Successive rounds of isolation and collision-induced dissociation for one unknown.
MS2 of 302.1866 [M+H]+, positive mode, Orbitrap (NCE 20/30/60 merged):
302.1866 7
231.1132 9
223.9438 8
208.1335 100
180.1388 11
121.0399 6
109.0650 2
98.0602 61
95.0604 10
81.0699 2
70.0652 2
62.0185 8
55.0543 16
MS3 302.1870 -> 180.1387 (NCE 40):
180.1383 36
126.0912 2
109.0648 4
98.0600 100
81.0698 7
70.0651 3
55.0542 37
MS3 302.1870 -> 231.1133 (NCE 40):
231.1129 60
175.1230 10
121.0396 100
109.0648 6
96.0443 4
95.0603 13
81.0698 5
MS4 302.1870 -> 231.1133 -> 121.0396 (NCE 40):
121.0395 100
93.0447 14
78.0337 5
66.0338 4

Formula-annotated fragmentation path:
C17H24N3O2+ -(C6H6N2O)-> C11H18NO+
C17H24N3O2+ -(C4H9N)-> C13H15N2O2+ -(C7H10O)-> C6H5N2O+
Q: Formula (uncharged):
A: C17H23N3O2
Q: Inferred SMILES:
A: O=C(Nc1ccncc1)C1CCCCC1C(=O)N1CCCC1
